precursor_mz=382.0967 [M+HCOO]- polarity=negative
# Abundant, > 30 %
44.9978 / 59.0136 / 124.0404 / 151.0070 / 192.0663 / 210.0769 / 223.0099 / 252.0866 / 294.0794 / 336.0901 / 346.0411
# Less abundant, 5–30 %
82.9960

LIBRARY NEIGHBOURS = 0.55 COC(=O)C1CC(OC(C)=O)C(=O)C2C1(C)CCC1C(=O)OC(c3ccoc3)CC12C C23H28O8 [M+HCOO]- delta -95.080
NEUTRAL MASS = 337.0984
CANDIDATE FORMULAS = C10H18F3NO8 (+0.1 ppm), C16H19NO5S (+0.3 ppm), C10H22Cl2FN3O4 (+4.0 ppm), C9H17ClFN9S (-4.5 ppm); 38 CHNOPSFCl formulas within 5 ppm
FORMULA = C16H19NO5S
PRECURSOR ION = C17H20NO7S-
FRAGMENTS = 336.0901 C16H18NO5S-, 294.0794 C14H16NO4S-, 252.0866 C12H14NO5-, 210.0769 C10H12NO4-, 192.0663 C10H10NO3-, 124.0404 C6H6NO2-, 59.0136 C2H3O2-, 44.9978 CHO2-
DIAGNOSTIC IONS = 59.0136 = acetate or sugar cross-ring ion
SMILES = CC(=O)OC(C)(C)C(=O)NCC(O)(c1ccco1)c1cccs1
NAME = 1-((2-(furan-2-yl)-2-hydroxy-2-(thiophen-2-yl)ethyl)amino)-2-methyl-1-oxopropan-2-yl acetate
INSTRUMENT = Orbitrap ID-X, MSn scans merged into one pseudo-MS2
COLLISION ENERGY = merged NCE 15/20/40/60
